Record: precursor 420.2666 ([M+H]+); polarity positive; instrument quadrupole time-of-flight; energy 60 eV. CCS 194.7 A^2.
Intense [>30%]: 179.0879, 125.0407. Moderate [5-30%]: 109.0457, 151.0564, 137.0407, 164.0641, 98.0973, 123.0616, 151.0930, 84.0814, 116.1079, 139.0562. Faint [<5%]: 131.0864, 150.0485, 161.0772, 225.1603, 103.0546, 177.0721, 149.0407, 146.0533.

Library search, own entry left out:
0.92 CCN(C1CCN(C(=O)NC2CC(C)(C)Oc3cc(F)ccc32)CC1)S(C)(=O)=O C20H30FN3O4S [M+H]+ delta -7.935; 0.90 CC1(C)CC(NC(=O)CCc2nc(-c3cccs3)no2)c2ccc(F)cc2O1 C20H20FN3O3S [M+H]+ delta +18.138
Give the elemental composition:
C23H34FN3O3
Write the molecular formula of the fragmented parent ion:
C23H35FN3O3+
Are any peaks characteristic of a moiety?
109.0457 = fluorobenzyl; 84.0814 = tetrahydropyridinium (piperidine type)
Substructures:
tertiary amine, urea, benzene ring, piperidine, pyrrolidine, aryl fluoride
Any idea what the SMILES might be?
CC1(C)CC(NC(=O)N2CCC(OCCN3CCCC3)CC2)c2ccc(F)cc2O1
